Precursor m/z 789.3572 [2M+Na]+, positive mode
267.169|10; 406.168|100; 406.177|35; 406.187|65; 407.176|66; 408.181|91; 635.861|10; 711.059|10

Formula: C21H25N3O4
Groups: carboxylic acid, amide, benzene ring, morpholine, pyrazole
Smiles: CCc1ccc(-n2nc(C(=O)N3CC(C)OC(C(=O)O)C3)c3c2CCC3)cc1
Instrument: Bruker timsTOF Pro 2
Collision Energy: 60 eV
Ccs: 271.9
